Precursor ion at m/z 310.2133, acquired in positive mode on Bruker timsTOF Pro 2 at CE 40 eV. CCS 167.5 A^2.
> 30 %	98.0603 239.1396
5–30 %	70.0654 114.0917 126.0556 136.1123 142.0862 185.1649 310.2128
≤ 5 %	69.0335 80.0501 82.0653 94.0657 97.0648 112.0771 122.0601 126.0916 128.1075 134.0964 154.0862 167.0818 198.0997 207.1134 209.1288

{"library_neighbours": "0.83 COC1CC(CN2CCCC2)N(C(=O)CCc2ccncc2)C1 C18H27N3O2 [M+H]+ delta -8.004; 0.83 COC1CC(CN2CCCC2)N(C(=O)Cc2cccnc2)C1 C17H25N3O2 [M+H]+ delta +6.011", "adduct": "[M+H]+", "neutral_mass": "309.2052", "candidate_formulas": "C16H27N3O3 (+2.5 ppm), C14H29F2N3S (+3.2 ppm), C11H28ClN7O (+5.3 ppm); 14 CHNOPSFCl formulas within 10 ppm", "formula": "C16H27N3O3", "precursor_ion": "C16H28N3O3+", "smiles": "COC1CC(CN2CCCC2)N(C(=O)CN2CCCC2=O)C1"}
